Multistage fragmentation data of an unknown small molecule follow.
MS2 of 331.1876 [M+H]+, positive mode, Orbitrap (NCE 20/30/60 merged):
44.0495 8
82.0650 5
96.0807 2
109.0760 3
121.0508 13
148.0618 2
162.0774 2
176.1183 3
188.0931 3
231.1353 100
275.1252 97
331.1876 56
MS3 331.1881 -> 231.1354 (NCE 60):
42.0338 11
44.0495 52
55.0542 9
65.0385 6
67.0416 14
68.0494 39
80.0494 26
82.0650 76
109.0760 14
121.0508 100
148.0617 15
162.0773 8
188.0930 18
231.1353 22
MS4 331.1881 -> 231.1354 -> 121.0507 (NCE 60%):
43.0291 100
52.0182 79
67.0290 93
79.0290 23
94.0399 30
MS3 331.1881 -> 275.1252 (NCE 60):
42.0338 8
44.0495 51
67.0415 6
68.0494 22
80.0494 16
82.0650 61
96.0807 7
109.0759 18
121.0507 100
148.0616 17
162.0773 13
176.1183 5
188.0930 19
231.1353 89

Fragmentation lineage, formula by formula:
C16H23N6O2+ -(C5H8O2)-> C11H15N6+ -(C6H10N2)-> C5H5N4+
C16H23N6O2+ -(C4H8)-> C12H15N6O2+
1. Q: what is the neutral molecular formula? C16H22N6O2
2. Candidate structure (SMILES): CC(C)(C)OC(=O)N1CC2CN(c3ccc4nncn4n3)CC2C1
